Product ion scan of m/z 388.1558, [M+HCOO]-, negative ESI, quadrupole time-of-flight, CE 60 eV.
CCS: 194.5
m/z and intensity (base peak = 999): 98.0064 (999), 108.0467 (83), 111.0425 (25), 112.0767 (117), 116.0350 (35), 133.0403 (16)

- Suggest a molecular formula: C15H25N3O4S
- SMILES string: Cc1csc(C(C)NC(=O)NCC2(OCCO)CCOCC2)n1
